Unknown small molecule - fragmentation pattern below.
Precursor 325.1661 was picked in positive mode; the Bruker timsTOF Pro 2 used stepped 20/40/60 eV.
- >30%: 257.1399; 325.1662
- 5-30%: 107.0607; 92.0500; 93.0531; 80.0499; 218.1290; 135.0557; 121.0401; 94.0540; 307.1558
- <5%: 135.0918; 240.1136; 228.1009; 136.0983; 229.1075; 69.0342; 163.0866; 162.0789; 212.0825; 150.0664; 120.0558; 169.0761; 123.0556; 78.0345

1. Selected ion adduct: [M+H]+
2. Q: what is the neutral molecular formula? C18H20N4O2
3. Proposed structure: N(CC)(Cc1ccncc1)C(=O)c1ccnc(NC(=O)C2CC2)c1
